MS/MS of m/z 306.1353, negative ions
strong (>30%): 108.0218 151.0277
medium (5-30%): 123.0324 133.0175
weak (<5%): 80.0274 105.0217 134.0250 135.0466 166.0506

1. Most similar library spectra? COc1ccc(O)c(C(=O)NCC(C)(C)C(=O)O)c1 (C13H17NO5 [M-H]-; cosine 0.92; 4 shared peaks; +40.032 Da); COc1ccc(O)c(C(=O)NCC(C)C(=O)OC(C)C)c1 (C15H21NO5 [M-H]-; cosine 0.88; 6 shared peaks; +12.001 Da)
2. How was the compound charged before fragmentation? [M-H]-
3. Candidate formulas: C13H22FNO6 (-1.8 ppm), C16H21NO5 (+2.0 ppm), C10H22N5O4P (+5.3 ppm), C9H18FN7O4 (+7.0 ppm), C11H19F2N5O3 (-9.8 ppm); 24 CHNOPSFCl formulas within 10 ppm
4. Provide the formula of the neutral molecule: C16H21NO5
5. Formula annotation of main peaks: 151.0277 C7H5NO3-, 134.0250 C7H4NO2-, 133.0175 C7H3NO2-, 123.0324 C6H5NO2-, 108.0218 C6H4O2-
6. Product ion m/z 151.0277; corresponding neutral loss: C9H15O2
7. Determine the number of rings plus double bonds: 7
8. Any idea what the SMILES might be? COc1cccc(C(=O)NC2(CC(=O)O)CCCCC2)c1O
9. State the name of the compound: 2-[1-(2-hydroxy-3-methoxybenzamido)cyclohexyl]acetic acid
10. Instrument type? Bruker timsTOF Pro 2
11. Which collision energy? 60 eV
12. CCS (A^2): 171.7
